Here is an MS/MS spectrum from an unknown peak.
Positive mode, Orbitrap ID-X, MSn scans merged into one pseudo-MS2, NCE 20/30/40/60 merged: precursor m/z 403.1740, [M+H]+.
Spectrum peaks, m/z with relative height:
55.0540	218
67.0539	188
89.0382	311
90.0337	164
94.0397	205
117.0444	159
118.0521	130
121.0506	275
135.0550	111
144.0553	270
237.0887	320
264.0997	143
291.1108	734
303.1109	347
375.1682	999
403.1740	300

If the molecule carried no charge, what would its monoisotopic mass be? 402.1665. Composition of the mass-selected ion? C19H19N10O+. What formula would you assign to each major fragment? 94.0397 C4H4N3+; 67.0539 C5H7+; 55.0540 C4H7+. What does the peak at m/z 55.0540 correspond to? C4H7+. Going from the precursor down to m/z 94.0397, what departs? C15H15N7O. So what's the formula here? C19H18N10O. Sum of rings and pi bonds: 16. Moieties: benzene ring; pyrazole; pyrimidine. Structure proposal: c1nn(C2CCOCC2)cc1Nc1ncc2nnn(-c3ccc4cn[nH]c4c3)c2n1. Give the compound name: GCN2-IN-1.
